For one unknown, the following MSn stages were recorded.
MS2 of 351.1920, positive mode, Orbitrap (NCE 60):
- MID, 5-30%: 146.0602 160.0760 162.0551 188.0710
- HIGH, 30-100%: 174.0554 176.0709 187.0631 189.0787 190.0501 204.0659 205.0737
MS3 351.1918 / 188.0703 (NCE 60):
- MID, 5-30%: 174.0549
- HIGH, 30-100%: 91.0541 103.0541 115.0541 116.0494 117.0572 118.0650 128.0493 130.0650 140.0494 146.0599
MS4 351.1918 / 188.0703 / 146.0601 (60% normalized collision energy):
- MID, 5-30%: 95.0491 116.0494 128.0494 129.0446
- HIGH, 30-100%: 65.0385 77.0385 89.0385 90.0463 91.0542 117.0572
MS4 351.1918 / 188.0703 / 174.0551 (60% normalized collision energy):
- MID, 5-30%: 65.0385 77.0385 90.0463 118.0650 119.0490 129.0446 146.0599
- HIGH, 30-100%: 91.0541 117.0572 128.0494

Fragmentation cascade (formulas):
C18H27N2O5+, minus C7H17NO3 gives C11H10NO2+, minus C2H2O gives C9H8NO+
C18H27N2O5+, minus C7H17NO3 gives C11H10NO2+, minus CH2 gives C10H8NO2+
adduct	[M+H]+
formula	C18H26N2O5
class	Carboxylic acids and derivatives
smiles	C1Cc2cc(OC)c(OC)cc2CN1C(=O)NC(CC(C)C)C(=O)O
